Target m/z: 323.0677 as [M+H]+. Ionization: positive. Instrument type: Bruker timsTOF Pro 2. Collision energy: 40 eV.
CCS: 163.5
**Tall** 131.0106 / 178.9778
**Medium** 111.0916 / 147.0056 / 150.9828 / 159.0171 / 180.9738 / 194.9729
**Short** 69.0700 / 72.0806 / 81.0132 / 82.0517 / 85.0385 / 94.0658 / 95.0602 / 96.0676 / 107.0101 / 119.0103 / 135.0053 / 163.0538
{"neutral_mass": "322.0599", "formula": "C12H13F3N2O3S", "fragments": "194.9729 C6H2F3O2S+; 178.9778 C6H2F3OS+; 150.9828 C5H2F3S+; 131.0106 C6H2F3+; 111.0916 C6H11N2+", "name": "N-(4,4-dimethyl-2-oxopyrrolidin-3-yl)-2,3,4-trifluorobenzene-1-sulfonamide", "smiles": "CC1(C)CNC(=O)C1NS(=O)(=O)c1ccc(F)c(F)c1F"}
